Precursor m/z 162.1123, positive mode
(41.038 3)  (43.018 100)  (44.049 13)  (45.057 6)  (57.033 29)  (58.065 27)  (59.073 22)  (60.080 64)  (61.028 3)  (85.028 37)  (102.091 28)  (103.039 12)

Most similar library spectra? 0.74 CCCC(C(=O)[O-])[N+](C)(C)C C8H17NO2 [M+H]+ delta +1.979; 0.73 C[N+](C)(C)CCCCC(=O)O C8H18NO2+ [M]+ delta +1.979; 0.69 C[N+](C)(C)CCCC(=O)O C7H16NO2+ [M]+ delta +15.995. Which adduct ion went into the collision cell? [M]+. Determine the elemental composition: C7H16NO3+. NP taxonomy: Fatty acids > Fatty esters. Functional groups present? carboxylic acid; alcohol; quaternary ammonium. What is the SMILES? C[N+](C)(C)CC(O)CC(=O)O. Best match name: L-carnitine. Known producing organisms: Homo sapiens, Caenorhabditis elegans. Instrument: Orbitrap ID-X. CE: 60% (normalized).
